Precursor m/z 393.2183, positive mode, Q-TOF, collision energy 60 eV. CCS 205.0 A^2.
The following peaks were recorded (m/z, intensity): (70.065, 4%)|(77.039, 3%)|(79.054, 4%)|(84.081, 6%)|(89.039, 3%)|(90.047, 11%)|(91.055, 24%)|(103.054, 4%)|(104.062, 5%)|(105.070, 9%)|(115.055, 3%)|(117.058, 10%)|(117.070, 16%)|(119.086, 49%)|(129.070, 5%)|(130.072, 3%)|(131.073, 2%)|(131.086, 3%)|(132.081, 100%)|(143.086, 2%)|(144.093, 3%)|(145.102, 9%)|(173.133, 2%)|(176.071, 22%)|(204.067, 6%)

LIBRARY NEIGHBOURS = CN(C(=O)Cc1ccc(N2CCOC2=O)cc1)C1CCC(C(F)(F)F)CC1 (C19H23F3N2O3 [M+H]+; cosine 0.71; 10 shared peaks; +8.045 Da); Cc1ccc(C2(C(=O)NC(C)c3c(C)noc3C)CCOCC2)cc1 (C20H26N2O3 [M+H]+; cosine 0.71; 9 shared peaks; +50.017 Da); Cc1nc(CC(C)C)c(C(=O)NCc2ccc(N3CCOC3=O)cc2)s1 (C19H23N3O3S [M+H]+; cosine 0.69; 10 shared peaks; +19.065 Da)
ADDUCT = [M+H]+
NEUTRAL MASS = 392.2100
CANDIDATE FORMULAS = C24H28N2O3 (+2.6 ppm), C15H33N6O2PS (-3.3 ppm), C14H26F2N8O3 (+3.6 ppm), C11H31Cl2FN10 (+4.1 ppm); 63 CHNOPSFCl formulas within 10 ppm
FORMULA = C24H28N2O3
FRAGMENTS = 176.071 C10H10NO2+, 132.081 C9H10N+, 119.086 C9H11+, 117.070 C9H9+, 117.058 C8H7N+, 105.070 C8H9+, 91.055 C7H7+, 90.047 C7H6+
SMILES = CCc1ccc(C2CCCN(C(=O)Cc3ccc(N4CCOC4=O)cc3)C2)cc1
NAME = 3-(4-{2-[3-(4-ethylphenyl)piperidin-1-yl]-2-oxoethyl}phenyl)-1,3-oxazolidin-2-one
